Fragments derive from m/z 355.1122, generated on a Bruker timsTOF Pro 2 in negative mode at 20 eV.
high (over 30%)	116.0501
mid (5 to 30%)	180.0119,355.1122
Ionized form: [M-H]-
Best-fit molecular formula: C19H20N2O3S
Peak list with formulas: 180.0119 C8H6NO2S-; 116.0501 C8H6N-
2D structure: COc1cccc(C2CCCN2S(=O)(=O)Cc2ccc(C#N)cc2)c1
